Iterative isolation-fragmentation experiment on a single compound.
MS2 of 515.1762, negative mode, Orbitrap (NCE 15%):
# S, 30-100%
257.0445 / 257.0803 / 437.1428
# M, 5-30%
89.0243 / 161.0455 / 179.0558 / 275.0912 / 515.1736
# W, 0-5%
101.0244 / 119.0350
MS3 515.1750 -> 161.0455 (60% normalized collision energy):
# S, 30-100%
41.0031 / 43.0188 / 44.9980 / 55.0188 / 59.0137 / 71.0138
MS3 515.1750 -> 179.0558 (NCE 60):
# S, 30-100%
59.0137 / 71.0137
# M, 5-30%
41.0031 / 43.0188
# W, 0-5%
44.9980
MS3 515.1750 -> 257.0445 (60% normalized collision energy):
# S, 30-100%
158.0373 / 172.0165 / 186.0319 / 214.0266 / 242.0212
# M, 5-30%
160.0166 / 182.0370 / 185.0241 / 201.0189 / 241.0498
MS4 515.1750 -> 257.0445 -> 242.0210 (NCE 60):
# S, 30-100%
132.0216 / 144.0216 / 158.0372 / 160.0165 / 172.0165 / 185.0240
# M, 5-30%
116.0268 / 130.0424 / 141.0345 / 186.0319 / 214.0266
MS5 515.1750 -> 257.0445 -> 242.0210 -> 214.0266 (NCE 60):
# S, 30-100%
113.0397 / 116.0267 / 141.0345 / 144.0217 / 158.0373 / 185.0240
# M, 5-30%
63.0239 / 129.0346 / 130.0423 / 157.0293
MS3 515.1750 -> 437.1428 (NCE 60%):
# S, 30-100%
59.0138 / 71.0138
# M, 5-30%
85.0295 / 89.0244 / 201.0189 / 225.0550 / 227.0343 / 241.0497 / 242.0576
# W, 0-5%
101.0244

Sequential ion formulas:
C23H31O13- -(C17H22O8)-> C6H9O5-
C23H31O13- -(C17H20O7)-> C6H11O6-
C23H31O13- -(C2H6O3)-> C21H25O10-
Adduct: [M+HCOO]-
Formula: C22H30O11
Class: Fatty acyl glycosides
Np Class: Shikimates and Phenylpropanoids; Coumarins; Simple coumarins
Smiles: COc1cc2oc(=O)ccc2c(OC)c1CC(O)C(C)(C)OC1OC(CO)C(O)C(O)C1O
Reported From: Toddalia asiatica
